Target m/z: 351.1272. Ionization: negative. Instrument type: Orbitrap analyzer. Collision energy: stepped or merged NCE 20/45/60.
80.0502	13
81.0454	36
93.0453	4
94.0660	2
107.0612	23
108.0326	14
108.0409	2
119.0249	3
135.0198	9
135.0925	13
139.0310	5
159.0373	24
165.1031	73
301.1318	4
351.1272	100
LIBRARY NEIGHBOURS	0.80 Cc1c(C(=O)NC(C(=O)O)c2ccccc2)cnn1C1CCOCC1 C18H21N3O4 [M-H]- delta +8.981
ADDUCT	[M-H]-
CANDIDATE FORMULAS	C14H20F4N4S (0.0 ppm), C16H18F2N4O3 (-0.6 ppm), C21H21ClN2O (+0.7 ppm), C13H22ClF5N2O (+1.1 ppm), C18H22ClFN2O2 (-2.6 ppm); 40 CHNOPSFCl formulas within 5 ppm
FORMULA	C16H18F2N4O3
FRAGMENTS	165.1031 C9H13N2O-; 159.0373 C6H5F2N2O-; 135.0925 C8H11N2-; 135.0198 C6H3N2O2-; 108.0326 C5H4N2O-; 107.0612 C6H7N2-; 81.0454 C4H5N2-; 80.0502 C5H6N-
SMILES	Cc1c(C(=O)Nc2ccc(OC(F)F)nc2)cnn1C1CCOCC1
